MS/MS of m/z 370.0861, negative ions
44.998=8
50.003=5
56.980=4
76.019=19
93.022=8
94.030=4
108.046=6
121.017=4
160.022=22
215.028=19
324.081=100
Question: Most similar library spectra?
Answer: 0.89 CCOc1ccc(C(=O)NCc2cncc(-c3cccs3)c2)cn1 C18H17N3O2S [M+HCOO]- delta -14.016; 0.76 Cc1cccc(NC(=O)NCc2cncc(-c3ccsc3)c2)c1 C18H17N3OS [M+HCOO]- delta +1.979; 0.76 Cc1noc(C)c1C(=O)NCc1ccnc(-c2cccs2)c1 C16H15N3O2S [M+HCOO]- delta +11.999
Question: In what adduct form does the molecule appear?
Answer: [M+HCOO]-
Question: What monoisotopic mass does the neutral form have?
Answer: 325.0885
Question: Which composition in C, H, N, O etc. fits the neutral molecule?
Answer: C17H15N3O2S
Question: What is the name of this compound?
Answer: 6-methoxy-N-((2-(thiophen-2-yl)pyridin-4-yl)methyl)nicotinamide
Question: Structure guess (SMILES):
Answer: COc1ccc(C(=O)NCc2ccnc(-c3cccs3)c2)cn1
Question: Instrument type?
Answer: Orbitrap ID-X, MSn scans merged into one pseudo-MS2
Question: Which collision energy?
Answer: stepped or merged NCE 15/20/40/60
